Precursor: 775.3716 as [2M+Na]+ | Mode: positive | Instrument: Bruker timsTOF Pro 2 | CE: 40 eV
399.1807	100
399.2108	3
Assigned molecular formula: C19H25FN4O3
